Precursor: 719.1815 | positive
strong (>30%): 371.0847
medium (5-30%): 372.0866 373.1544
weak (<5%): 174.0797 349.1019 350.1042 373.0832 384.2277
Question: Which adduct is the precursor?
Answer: [2M+Na]+
Question: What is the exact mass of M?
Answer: 348.0944
Question: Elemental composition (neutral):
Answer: C17H17FN2O3S
Question: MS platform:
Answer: Bruker timsTOF Pro 2
Question: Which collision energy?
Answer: 60 eV
Question: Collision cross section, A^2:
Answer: 260.6
